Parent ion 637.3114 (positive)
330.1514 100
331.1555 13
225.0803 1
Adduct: [2M+Na]+
Formula: C17H25NO2S
Precursor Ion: C34H50N2NaO4S2+
Groups: amide, benzene ring
Smiles: Cc1ccccc1CS(=O)C(C)C(=O)NC1CCCCC1
Instrument: Bruker timsTOF Pro 2
Collision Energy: 20 eV
Ccs: 261.5
